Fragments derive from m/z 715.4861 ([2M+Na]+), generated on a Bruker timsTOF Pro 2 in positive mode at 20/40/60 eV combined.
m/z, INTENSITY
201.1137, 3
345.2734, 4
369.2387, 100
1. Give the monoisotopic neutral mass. 346.2481
2. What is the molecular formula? C18H30N6O
3. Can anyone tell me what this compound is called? N-[(1-propylpyrrolidin-3-yl)methyl]-4-(pyridazin-3-yl)-1,4-diazepane-1-carboxamide
4. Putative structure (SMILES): CCCN1CCC(CNC(=O)N2CCCN(c3cccnn3)CC2)C1
